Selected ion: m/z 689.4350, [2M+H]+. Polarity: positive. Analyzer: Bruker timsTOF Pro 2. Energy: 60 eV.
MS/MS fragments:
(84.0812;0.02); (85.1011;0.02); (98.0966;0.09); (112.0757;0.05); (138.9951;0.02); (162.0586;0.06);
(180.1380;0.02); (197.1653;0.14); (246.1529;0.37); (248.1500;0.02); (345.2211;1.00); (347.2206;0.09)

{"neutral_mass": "344.2134", "precursor_ion": "C34H65N4O6S2+", "fragments": "246.1529 C12H24NO2S+; 197.1653 C11H21N2O+; 98.0966 C6H12N+", "formula": "C17H32N2O3S", "rdbe": "3", "groups": "lactam; sulfonamide; piperidine", "smiles": "O=S(=O)(CCC(C)(C)C)N1CCC(CN2CCCCC2=O)CC1"}
